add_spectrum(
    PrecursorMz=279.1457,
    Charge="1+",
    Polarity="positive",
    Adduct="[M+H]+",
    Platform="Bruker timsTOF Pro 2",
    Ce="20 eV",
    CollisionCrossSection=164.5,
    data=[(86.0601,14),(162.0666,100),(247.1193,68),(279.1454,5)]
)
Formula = C13H18N4O3
Smiles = COC1CN(C(=O)Nc2ccc(C3CC3)nn2)CCO1
